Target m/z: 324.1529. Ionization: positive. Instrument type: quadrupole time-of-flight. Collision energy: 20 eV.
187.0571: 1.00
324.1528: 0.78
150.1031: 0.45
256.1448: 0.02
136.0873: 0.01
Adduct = [M+H]+
Formula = C16H19F2N3O2
Precursor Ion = C16H20F2N3O2+
Fragments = 187.0571 C9H9F2O2+; 150.1031 C8H12N3+
Smiles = COc1ccc(CN(C)c2nc(C)cc(C)n2)cc1OC(F)F
